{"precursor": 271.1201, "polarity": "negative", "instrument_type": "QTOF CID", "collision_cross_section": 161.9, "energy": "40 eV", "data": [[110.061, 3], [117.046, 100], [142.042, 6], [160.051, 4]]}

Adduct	[M-H]-
Candidate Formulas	C14H16N4O2 (+0.2 ppm), C6H18ClFN8O (-0.9 ppm), C8H22Cl2N6 (-3.4 ppm); 20 CHNOPSFCl formulas within 10 ppm
Formula	C14H16N4O2
Groups	amide, benzene ring, piperidine, pyrazole
Smiles	NC(=O)C1CCCN(C(=O)c2n[nH]c3ccccc23)C1
